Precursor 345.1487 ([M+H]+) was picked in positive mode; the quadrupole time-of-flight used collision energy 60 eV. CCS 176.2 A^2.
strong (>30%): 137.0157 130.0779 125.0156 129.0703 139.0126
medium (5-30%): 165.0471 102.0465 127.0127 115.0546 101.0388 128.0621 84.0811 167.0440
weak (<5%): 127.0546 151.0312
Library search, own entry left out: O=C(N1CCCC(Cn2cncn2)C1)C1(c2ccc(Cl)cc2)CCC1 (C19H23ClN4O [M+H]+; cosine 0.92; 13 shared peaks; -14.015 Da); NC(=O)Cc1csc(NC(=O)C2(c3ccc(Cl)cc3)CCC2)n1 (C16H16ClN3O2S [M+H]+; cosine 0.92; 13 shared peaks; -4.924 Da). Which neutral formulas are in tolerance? C18H21ClN4O (+3.0 ppm), C13H26FO7P (+4.1 ppm), C18H20F4O2 (+4.3 ppm), C11H17F5N6O (+8.8 ppm), C12H26Cl2N4O3 (+9.4 ppm); 70 CHNOPSFCl formulas within 10 ppm. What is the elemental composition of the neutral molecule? C18H21ClN4O. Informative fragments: 125.0156 = chlorobenzyl, 84.0811 = tetrahydropyridinium (piperidine type). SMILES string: O=C(N1CCCC(n2cncn2)C1)C1(c2ccc(Cl)cc2)CCC1.
